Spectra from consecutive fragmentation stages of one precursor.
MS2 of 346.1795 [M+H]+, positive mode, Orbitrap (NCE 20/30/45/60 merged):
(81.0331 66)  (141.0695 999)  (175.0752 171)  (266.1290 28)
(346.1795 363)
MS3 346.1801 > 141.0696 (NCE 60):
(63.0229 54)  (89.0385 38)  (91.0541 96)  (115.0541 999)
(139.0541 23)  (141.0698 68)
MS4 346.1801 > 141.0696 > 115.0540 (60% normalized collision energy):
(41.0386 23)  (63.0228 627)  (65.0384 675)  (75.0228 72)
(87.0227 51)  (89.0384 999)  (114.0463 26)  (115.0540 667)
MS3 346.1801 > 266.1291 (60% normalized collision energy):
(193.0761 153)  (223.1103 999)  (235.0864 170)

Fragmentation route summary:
C23H24NO2+ -(C12H15NO2)-> C11H9+ -(C2H2)-> C9H7+
Elemental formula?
C23H23NO2
Putative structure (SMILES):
c12ccc(C(=O)N(C)Cc3cccc4ccccc34)cc1CC(C)(C)O2
